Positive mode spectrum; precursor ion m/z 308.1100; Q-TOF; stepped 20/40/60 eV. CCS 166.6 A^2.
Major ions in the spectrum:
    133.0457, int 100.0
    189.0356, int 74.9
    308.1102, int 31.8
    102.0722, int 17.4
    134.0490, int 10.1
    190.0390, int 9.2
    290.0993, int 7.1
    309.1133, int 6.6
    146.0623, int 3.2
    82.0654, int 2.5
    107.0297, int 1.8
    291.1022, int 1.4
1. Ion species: [M+H]+
2. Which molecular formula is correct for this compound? C16H15F2NO3
3. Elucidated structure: c1ccc(-c2ccc(C(=O)N3CC(F)CC3CO)o2)c(F)c1
